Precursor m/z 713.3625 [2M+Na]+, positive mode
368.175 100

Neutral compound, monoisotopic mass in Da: 345.1853. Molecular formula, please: C19H24FN3O2. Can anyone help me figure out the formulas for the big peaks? 368.175 C19H24FN3NaO2+. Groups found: lactam, urea, benzene ring, aryl fluoride. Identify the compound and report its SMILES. CC1CC1N1CC(NC(=O)NC2(c3cccc(F)c3)CCC2)CC1=O. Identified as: 3-[1-(3-fluorophenyl)cyclobutyl]-1-[1-(2-methylcyclopropyl)-5-oxopyrrolidin-3-yl]urea. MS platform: Bruker timsTOF Pro 2. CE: 20/40/60 eV combined. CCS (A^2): 259.4.
